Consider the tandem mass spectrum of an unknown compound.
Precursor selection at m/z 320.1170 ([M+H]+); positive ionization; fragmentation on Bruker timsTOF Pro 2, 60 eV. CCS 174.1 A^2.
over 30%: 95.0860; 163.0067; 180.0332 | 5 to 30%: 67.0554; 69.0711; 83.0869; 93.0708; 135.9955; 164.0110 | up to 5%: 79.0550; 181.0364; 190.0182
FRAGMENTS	190.0182 C9H5ClN3+, 180.0332 C8H7ClN3+, 163.0067 C8H4ClN2+, 95.0860 C7H11+, 93.0708 C7H9+, 83.0869 C6H11+, 69.0711 C5H9+, 67.0554 C5H7+
FORMULA	C16H18ClN3O2
SMILES	CCC1(C(=O)Nc2ccc3cc(Cl)cnc3n2)CCOCC1
NAME	N-(6-chloro-1,8-naphthyridin-2-yl)-4-ethyloxane-4-carboxamide
